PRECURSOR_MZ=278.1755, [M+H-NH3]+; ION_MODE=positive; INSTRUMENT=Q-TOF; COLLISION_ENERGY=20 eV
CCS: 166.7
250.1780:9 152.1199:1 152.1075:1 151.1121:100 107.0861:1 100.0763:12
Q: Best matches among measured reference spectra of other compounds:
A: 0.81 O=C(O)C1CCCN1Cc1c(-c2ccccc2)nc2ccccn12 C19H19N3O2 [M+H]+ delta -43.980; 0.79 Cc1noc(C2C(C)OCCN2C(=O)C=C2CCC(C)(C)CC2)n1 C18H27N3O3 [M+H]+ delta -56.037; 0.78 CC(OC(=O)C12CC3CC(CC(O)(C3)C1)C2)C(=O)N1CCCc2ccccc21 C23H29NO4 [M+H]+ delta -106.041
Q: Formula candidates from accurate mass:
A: C16H26N2O3 (+1.5 ppm), C14H28F2N2S (+2.2 ppm), C16H29ClF2 (+7.4 ppm); 14 CHNOPSFCl formulas within 10 ppm
Q: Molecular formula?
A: C16H26N2O3
Q: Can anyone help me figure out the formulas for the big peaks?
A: 151.1121 C10H15O+; 100.0763 C5H10NO+
Q: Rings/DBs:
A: 5
Q: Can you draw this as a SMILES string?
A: COC1CC(C(N)=O)N(C(=O)C=C2CCC(C)(C)CC2)C1
Q: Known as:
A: (2S,4S)-1-[2-(4,4-dimethylcyclohexylidene)acetyl]-4-methoxypyrrolidine-2-carboxamide
